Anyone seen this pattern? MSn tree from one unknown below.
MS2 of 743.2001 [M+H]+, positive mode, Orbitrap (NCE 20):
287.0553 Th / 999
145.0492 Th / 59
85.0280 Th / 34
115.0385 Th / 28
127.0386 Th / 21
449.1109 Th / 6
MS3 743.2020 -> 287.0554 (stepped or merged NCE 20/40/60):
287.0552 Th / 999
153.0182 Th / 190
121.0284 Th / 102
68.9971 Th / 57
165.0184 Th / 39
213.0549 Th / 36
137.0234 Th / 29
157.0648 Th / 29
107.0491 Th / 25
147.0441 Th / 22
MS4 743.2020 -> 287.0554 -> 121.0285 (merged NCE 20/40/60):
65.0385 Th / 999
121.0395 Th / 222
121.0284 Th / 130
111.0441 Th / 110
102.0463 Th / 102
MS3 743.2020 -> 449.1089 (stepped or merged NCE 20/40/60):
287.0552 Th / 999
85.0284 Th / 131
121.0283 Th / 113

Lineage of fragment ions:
C32H39O20+ -(C17H28O14)-> C15H11O6+
C32H39O20+ -(C11H18O9)-> C21H21O11+
1. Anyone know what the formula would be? C32H38O20
2. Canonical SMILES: O=c1c(OC2OC(CO)C(O)C(OC3OC(CO)C(O)C(O)C3OC3OCC(O)C(O)C3O)C2O)c(-c2ccc(O)cc2)oc2cc(O)cc(O)c12
